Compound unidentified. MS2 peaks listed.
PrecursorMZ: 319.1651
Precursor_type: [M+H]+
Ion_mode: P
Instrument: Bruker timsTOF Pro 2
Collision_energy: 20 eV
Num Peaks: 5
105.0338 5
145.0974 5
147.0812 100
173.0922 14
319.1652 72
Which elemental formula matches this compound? C17H22N2O4. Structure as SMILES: COCC(=O)NC1CN(C(=O)C2(c3ccccc3)CCCO2)C1.
